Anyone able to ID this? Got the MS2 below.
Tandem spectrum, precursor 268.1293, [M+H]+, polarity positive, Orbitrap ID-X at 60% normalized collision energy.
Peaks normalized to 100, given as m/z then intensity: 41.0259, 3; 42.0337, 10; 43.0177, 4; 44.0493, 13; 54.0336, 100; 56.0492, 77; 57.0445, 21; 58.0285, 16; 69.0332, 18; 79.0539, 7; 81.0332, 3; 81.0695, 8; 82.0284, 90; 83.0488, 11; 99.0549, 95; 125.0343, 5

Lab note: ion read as [M+H]+, so M = 268.1293 - 1.0073 = 267.1220 Da.
Accurate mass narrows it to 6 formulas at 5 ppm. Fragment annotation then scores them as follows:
C12H17N3O4 +0.4 ppm, 100%
C10H19F2N3OS +1.2 ppm, 99%
C7H18ClN7O2 +3.6 ppm, 78%
Fragment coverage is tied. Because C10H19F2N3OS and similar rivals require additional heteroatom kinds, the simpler C12H17N3O4 is chosen (+0.4 ppm; RDBE 6).
Peak-by-peak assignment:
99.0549 C4H7N2O+, loss of C8H11NO3
82.0284 C4H4NO+, loss of C8H14N2O3
57.0445 C2H5N2+, loss of C10H13NO4
56.0492 C3H6N+, loss of C9H12N2O4
54.0336 C3H4N+, loss of C9H14N2O4
Substructures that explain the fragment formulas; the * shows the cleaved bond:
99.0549 *Nc1cc(C)no1
82.0284 *c1cc(C)no1
The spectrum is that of rac-1-{[(3aR,6aR)-hexahydrofuro[2,3-c]furan-2-yl]methyl}-3-(3-methyl-1,2-oxazol-5-yl)urea, C12H17N3O4, SMILES Cc1cc(NC(=O)NCC2CC3COCC3O2)on1.
